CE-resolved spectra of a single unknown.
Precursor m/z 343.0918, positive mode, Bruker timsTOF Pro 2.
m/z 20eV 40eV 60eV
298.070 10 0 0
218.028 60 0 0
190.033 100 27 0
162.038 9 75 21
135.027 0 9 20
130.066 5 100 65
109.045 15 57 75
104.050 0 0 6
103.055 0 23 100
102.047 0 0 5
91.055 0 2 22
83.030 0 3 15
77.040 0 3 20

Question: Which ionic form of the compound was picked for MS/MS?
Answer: [M+H]+
Question: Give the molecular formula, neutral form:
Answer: C18H15FN2O2S
Question: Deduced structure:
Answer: C(NC(=O)Cn1cc(-c2ccccc2)sc1=O)c1ccccc1F
